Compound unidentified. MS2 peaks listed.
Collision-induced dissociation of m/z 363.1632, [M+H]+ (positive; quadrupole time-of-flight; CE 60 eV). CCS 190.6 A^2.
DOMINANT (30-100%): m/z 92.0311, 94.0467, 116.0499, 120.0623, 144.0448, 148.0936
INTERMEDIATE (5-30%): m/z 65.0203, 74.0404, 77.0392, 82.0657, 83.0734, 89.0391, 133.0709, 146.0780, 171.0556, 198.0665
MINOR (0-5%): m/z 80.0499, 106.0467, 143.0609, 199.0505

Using [M+H]+, the arithmetic 363.1632 - 1.0073 gives 362.1559 Da for M.
Of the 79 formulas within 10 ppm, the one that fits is C18H20F2N4O2 (+1.4 ppm, RDBE 10).
Peak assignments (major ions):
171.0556 C10H7N2O+, loss of C8H14F2N2O
148.0936 C7H12F2N+, loss of C11H9N3O2
146.0780 C7H10F2N+, loss of C11H11N3O2
120.0623 C5H8F2N+, loss of C13H13N3O2
94.0467 C3H6F2N+, loss of C15H15N3O2
92.0311 C3H4F2N+, loss of C15H17N3O2
82.0657 C5H8N+, loss of C13H13F2N3O2
It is N-[1-(2,2-difluoroethyl)piperidin-4-yl]-5-phenoxypyrazine-2-carboxamide, C18H20F2N4O2; SMILES string O=C(NC1CCN(CC(F)F)CC1)c1cnc(Oc2ccccc2)cn1.
